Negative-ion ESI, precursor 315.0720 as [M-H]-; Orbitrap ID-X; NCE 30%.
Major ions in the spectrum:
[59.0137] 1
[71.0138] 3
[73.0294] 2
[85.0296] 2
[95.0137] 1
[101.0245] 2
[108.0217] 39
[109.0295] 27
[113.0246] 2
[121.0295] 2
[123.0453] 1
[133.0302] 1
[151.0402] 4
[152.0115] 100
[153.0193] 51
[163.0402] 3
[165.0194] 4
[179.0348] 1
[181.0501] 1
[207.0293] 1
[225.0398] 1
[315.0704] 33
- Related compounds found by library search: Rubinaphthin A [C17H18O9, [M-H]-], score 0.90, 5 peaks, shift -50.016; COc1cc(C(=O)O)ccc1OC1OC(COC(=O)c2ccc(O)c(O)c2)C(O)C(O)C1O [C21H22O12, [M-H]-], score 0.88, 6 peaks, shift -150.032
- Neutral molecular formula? C13H16O9
- Canonical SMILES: O=C(O)c1cc(OC2OC(CO)C(O)C(O)C2O)ccc1O
